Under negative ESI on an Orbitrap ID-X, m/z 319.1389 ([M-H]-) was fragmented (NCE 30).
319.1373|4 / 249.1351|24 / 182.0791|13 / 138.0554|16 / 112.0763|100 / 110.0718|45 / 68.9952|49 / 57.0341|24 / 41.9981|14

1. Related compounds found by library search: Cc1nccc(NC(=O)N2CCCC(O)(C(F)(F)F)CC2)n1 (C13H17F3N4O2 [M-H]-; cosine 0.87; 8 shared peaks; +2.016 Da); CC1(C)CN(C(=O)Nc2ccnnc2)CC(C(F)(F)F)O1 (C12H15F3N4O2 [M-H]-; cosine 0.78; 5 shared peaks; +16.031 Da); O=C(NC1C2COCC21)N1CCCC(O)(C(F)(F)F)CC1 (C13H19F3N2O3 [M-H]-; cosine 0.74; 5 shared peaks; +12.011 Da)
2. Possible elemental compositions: C13H19F3N4O2 (+0.5 ppm), C14H23F2N2O2P (-1.1 ppm), C16H21FN4S (-2.9 ppm), C14H24O8 (-2.9 ppm), C12H23F3O6 (+4.7 ppm); 18 CHNOPSFCl formulas within 5 ppm
3. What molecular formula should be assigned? C13H19F3N4O2
4. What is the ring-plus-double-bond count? 5
5. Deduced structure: Cc1cc(NC(=O)N2CCCC(O)(C(F)(F)F)CC2)n(C)n1
6. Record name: N-(1,3-dimethyl-1H-pyrazol-5-yl)-4-hydroxy-4-(trifluoromethyl)azepane-1-carboxamide
